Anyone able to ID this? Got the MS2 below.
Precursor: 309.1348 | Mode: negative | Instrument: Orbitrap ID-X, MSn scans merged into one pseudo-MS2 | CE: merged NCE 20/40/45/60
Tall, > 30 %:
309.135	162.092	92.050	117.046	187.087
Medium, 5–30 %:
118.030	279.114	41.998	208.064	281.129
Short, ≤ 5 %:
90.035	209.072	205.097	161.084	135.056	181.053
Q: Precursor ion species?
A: [M-H]-
Q: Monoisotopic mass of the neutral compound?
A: 310.1430
Q: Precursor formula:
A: C17H17N4O2-
Q: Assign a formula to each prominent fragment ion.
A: 208.064 C13H8N2O-, 187.087 C11H11N2O-, 162.092 C10H12NO-, 118.030 C7H4NO-, 117.046 C7H5N2-, 92.050 C6H6N-, 90.035 C6H4N-, 41.998 CNO-
Q: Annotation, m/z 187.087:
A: C11H11N2O-
Q: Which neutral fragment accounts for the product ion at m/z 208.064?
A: C4H9N2O
Q: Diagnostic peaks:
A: 41.998 = cyanate
Q: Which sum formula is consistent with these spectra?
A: C17H18N4O2
Q: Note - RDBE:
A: 11
Q: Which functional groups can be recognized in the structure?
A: amide, benzene ring, pyridine
Q: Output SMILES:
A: CCCC(=O)Nc1ccc(C(=O)NN=Cc2cccnc2)cc1
